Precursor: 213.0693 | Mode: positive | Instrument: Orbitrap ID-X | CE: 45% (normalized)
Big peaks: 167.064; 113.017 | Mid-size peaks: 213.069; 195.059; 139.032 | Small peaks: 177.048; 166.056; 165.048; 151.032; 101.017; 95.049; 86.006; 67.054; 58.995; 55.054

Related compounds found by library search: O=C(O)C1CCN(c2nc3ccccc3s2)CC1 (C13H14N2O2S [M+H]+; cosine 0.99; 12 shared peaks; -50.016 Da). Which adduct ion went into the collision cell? [M+H]+. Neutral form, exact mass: 212.0619. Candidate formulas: C9H12N2O2S (+0.4 ppm), C7H6F2N6 (-0.8 ppm), C9H9F5 (-2.0 ppm), C7H14FO4P (+3.1 ppm); 6 CHNOPSFCl formulas within 5 ppm. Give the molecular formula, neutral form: C9H12N2O2S. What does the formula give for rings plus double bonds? 5. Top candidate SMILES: O=C(O)C1CCN(c2nccs2)CC1. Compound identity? 1-(1,3-thiazol-2-yl)piperidine-4-carboxylic Acid.
